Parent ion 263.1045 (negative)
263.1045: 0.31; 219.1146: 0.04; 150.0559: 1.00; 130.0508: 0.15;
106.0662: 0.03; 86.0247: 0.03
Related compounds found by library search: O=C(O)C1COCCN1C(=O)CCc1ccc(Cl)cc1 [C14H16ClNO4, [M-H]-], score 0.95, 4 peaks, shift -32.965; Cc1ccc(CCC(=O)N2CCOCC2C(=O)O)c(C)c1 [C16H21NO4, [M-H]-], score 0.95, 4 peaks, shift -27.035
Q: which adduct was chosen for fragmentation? [M-H]-
Monoisotopic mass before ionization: 264.1110
Formulas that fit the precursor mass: C13H16N2O4 (+2.9 ppm), C11H21O5P (-3.3 ppm), C11H18F2N2OS (+3.7 ppm); 9 CHNOPSFCl formulas within 5 ppm
Based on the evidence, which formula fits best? C13H16N2O4
Interpreted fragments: 219.1146 C12H15N2O2-; 150.0559 C8H8NO2-; 130.0508 C5H8NO3-
Detected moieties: carboxylic acid, amide, pyridine, morpholine
Proposed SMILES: O=C(CCc1cccnc1)N1CCOCC1C(=O)O
Which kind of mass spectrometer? Orbitrap ID-X
Collision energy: NCE 15/20/60 merged
